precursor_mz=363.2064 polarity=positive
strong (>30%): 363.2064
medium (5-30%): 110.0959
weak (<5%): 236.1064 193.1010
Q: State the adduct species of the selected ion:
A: [M+H]+
Q: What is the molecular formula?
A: C23H26N2O2
Q: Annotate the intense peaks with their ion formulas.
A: 110.0959 C7H12N+
Q: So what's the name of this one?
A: Solifenacin
Q: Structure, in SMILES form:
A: O=C(OC1CN2CCC1CC2)N1CCc2ccccc2C1c1ccccc1
Q: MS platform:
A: Orbitrap ID-X
Q: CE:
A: NCE 20%
